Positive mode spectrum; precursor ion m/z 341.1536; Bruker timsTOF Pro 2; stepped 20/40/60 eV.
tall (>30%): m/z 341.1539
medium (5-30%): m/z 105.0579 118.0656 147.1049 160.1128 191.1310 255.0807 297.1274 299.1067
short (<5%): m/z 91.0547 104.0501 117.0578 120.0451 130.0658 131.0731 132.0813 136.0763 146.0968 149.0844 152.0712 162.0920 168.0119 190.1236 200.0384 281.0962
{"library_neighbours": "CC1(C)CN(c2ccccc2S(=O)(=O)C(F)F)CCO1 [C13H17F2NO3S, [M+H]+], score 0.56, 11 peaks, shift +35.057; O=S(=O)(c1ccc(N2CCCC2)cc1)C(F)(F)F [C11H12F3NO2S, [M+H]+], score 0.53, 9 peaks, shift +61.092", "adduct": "[M+H]+", "candidate_formulas": "C16H24N2O4S (+1.9 ppm), C22H19F3 (+7.2 ppm), C9H16F4N10 (-9.5 ppm); 59 CHNOPSFCl formulas within 10 ppm", "formula": "C16H24N2O4S", "precursor_ion": "C16H25N2O4S+", "fragments": "299.1067 C13H19N2O4S+, 255.0807 C11H15N2O3S+, 191.1310 C12H17NO+, 147.1049 C10H13N+, 105.0579 C7H7N+", "rdbe": "6", "smiles": "CCC1CN(c2ccc(S(=O)(=O)N3CCOCC3)cc2)CCO1", "name": "2-ethyl-4-[4-(morpholine-4-sulfonyl)phenyl]morpholine"}
